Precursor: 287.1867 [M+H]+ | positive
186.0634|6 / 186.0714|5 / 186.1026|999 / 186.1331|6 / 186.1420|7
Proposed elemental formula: C16H22N4O
Fragmentation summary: 186.1026 C11H12N3+
To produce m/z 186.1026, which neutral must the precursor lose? C5H11NO
2D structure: Cc1nn(-c2ccccn2)c(C)c1CNCC1CCCO1
MS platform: Orbitrap ID-X
Energy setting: NCE 20
